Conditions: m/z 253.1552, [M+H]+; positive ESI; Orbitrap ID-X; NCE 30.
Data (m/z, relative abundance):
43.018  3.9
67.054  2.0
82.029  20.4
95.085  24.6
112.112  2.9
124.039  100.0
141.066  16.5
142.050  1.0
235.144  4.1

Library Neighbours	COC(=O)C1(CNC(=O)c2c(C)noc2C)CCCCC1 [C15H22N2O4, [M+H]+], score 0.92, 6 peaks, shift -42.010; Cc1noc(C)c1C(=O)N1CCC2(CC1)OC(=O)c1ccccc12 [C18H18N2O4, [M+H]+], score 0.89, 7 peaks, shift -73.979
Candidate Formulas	C13H20N2O3 (+2.1 ppm), C10H21FN2O4 (-2.4 ppm), C11H22F2N2S (+3.0 ppm); 4 CHNOPSFCl formulas within 5 ppm
Formula	C13H20N2O3
Fragments	235.144 C13H19N2O2+, 141.066 C6H9N2O2+, 124.039 C6H6NO2+, 95.085 C7H11+, 82.029 C4H4NO+, 43.018 C2H3O+
Smiles	Cc1noc(C)c1C(=O)NCC1(CO)CCCC1
